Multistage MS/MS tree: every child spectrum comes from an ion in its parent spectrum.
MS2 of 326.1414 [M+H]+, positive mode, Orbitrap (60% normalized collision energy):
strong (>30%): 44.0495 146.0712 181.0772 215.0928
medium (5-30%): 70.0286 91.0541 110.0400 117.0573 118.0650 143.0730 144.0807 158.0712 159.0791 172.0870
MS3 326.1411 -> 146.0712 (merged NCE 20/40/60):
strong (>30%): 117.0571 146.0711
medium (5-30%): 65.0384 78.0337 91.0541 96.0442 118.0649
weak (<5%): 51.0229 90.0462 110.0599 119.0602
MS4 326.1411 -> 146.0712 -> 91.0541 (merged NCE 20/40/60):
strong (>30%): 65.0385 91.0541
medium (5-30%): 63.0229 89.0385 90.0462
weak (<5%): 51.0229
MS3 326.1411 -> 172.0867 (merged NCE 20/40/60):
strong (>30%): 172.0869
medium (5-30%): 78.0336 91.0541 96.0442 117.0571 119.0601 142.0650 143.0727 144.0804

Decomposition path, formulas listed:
C17H17FN5O+ -(C9H9FN2O)-> C8H8N3+ -(CHN3)-> C7H7+
C17H17FN5O+ -(C7H7FN2O)-> C10H10N3+
Question: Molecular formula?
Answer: C17H16FN5O
Question: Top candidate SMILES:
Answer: c1cc(-c2ccccn2)nn1CCNC(=O)Nc1ccc(F)cc1
